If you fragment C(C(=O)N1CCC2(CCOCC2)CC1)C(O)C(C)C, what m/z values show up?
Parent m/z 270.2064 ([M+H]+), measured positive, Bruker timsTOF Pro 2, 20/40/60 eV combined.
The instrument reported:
| peak_mz | Rel. Int. |
| :-: | :-: |
| 67.0547 | 5 |
| 77.0388 | 8 |
| 79.0548 | 10 |
| 81.0704 | 7 |
| 91.0548 | 7 |
| 93.0708 | 11 |
| 95.0865 | 9 |
| 105.0707 | 4 |
| 110.0969 | 7 |
| 112.0761 | 4 |
| 140.1082 | 8 |
| 152.1080 | 7 |
| 156.1395 | 24 |
| 182.1184 | 18 |
| 252.1962 | 100 |
| 270.2071 | 69 |
Ion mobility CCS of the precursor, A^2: 166.9
